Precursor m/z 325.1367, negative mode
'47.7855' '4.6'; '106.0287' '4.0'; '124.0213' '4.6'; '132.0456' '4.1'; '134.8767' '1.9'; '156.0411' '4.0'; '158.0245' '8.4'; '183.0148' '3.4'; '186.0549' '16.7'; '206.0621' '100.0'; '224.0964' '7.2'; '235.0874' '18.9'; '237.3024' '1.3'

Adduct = [M-H]-
Formula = C16H20F2N2O3
Fragments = 224.0964 C11H13FN2O2-; 206.0621 C11H9FNO2-; 186.0549 C11H8NO2-; 183.0148 C8H3F2NO2-
Smiles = CC(C)CNC(=O)c1cc(F)c(NC(=O)C2CCCO2)c(F)c1
Name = (2R)-N-{2,6-difluoro-4-[(2-methylpropyl)carbamoyl]phenyl}oxolane-2-carboxamide
Instrument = Bruker timsTOF Pro 2
Collision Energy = 40 eV
Ccs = 196.9
